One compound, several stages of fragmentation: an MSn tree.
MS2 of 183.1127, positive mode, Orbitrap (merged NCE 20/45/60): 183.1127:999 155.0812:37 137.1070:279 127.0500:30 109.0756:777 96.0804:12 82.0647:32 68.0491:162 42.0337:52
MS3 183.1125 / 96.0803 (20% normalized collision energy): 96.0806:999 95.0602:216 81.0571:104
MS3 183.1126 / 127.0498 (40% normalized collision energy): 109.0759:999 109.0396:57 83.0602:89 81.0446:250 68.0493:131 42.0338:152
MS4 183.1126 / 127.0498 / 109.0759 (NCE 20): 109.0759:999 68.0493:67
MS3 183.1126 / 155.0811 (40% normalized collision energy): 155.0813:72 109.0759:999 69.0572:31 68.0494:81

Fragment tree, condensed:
C9H15N2O2+, minus C4H8 gives C5H7N2O2+
C9H15N2O2+, minus C2H4 gives C7H11N2O2+
{"adduct": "[M+H]+", "formula": "C9H14N2O2", "smiles": "CCn1nc(C)c(CC(=O)O)c1C", "name": "(1-ethyl-3,5-dimethyl-1H-pyrazol-4-yl)acetic acid"}
